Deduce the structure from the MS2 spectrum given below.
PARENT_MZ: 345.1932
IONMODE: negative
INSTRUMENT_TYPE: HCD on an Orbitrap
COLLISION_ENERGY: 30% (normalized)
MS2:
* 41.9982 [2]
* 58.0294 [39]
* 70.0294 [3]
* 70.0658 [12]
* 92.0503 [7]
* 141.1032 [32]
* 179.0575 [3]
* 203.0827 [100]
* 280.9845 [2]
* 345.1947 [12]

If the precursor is [M-H]-, then M = 345.1932 + 1.0073 = 346.2005 Da.
16 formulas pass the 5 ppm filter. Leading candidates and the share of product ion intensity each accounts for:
C18H26N4O3 0.0 ppm, 99%
C9H28FN8O3P -0.4 ppm, 94%
C11H26N10OS -2.0 ppm, 99%
C13H27ClN8O +2.4 ppm, 99%
C13H29F3N4OS -2.7 ppm, 94%
Parsimony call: C18H26N4O3 (0.0 ppm, RDBE 8) beats C11H26N10OS, which covers the fragments equally but needs more heteroatom kinds.
Given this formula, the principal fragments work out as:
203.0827 C11H11N2O2-, loss of C7H14N2O
141.1032 C7H13N2O-, loss of C11H12N2O2
92.0503 C6H6N-, loss of C12H19N3O3
70.0658 C4H8N-, loss of C14H17N3O3
58.0294 C2H4NO-, loss of C16H21N3O2
The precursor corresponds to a C18H26N4O3 species with structure CC(=O)N1CCCN(C(=O)Nc2ccc(C(=O)NC(C)C)cc2)CC1.
